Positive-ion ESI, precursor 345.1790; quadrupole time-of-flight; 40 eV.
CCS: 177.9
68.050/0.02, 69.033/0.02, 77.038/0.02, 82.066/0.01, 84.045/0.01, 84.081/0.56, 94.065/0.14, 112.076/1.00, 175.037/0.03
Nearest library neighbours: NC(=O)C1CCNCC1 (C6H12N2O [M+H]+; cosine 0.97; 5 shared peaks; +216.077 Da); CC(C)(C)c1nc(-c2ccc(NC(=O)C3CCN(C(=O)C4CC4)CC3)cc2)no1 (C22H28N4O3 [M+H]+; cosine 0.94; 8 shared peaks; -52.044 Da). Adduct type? [M+H]+. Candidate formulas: C12H29FN4O2S2 (+0.4 ppm), C17H23F3N2O2 (+1.6 ppm), C15H28F3O3P (-3.2 ppm), C17H26F2N2OS (-4.8 ppm), C16H25FN2O5 (-8.8 ppm); 49 CHNOPSFCl formulas within 10 ppm. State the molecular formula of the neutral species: C17H23F3N2O2. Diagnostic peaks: 84.081 = tetrahydropyridinium (piperidine type), 77.038 = phenyl. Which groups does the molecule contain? amide; secondary amine; benzene ring; piperidine; trifluoromethyl. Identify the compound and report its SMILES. C1CNCCC1C(=O)NCC(CC)Oc1cccc(C(F)(F)F)c1.
